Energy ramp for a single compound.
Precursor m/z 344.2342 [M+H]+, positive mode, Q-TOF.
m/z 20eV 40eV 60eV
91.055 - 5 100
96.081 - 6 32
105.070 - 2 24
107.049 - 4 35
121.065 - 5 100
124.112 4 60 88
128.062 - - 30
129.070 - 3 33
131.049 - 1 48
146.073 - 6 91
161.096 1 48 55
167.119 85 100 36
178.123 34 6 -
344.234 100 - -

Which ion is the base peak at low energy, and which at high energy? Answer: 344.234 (C20H30N3O2+) and 121.065 (C8H9O+), respectively.
formula	C20H29N3O2
smiles	COc1ccc(C2CCN(C(=O)NC3CCN(C4CC4)CC3)C2)cc1
name	N-(1-cyclopropylpiperidin-4-yl)-3-(4-methoxyphenyl)pyrrolidine-1-carboxamide
